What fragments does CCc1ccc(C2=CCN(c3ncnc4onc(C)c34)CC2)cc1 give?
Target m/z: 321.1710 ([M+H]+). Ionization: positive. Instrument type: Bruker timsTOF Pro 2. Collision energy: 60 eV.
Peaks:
    (79.029,15%)
    (81.045,16%)
    (82.030,31%)
    (93.045,14%)
    (107.024,100%)
    (109.040,19%)
    (128.063,18%)
    (135.043,7%)
    (136.051,9%)
    (141.071,14%)
    (142.078,7%)
    (153.070,12%)
    (154.077,16%)
    (163.062,14%)
    (169.090,12%)
    (274.098,12%)
Collision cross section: 184.8
